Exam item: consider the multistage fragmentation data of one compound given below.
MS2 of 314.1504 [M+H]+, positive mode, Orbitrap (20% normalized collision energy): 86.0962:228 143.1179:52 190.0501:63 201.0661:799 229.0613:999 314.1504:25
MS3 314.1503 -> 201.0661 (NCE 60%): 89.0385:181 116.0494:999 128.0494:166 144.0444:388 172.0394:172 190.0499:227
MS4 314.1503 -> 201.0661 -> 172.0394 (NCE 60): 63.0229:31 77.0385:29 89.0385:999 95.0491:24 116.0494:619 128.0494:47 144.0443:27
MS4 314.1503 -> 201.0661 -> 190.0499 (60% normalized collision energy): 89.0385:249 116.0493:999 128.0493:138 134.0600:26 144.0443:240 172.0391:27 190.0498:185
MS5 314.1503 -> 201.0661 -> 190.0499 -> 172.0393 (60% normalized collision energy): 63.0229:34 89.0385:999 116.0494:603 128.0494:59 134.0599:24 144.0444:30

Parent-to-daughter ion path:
C17H20N3O3+ -(C6H11NO)-> C11H9N2O2+ -(CH3N)-> C10H6NO2+
- Which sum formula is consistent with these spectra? C17H19N3O3
- Can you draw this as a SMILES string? C1CC(C)CN1C(=O)CNC(=O)c1c[nH]c2ccccc2c1=O
